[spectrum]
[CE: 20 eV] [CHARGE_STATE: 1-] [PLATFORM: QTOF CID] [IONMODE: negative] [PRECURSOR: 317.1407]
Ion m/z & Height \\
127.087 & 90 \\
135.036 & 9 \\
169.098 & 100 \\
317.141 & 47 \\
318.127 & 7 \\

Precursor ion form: [M-H]-
Neutral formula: C16H19FN4O2
Parent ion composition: C16H18FN4O2-
Determine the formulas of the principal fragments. 169.098 C8H13N2O2-, 135.036 C7H4FN2-, 127.087 C6H11N2O-
Which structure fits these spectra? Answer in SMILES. N(CCC(=O)N1CCN(C(C)=O)CC1)c1cccc(F)c1C#N
